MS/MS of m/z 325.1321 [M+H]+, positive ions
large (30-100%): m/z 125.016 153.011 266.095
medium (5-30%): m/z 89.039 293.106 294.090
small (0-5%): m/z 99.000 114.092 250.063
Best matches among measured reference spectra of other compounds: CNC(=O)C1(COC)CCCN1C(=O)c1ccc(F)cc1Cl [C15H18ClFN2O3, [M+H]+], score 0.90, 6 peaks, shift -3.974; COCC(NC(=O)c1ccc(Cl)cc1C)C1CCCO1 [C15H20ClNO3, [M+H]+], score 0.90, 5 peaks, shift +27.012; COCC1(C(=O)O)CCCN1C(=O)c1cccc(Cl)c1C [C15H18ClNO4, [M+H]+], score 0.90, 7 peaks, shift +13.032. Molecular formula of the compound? C16H21ClN2O3. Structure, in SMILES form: N(C)C(=O)C1(COC)CCCN1C(=O)c1cccc(Cl)c1C. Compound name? 1-(3-chloro-2-methylbenzoyl)-2-(methoxymethyl)-N-methylpyrrolidine-2-carboxamide. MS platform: Bruker timsTOF Pro 2. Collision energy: stepped 20/40/60 eV. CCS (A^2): 172.5.
